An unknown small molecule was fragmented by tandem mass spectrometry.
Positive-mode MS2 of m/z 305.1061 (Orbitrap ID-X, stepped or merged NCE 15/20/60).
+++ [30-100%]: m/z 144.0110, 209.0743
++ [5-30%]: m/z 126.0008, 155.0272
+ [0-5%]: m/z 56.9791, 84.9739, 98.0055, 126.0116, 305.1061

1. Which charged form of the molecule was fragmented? [M+H]+
2. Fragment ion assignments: 209.0743 C10H13N2OS+; 155.0272 C6H7N2OS+; 126.0008 C5H4NOS+
3. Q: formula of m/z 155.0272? C6H7N2OS+
4. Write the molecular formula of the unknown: C14H16N4O2S
5. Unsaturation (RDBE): 9
6. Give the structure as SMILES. Cc1nc(C(=O)N2CCCC(Oc3cnccn3)C2)cs1
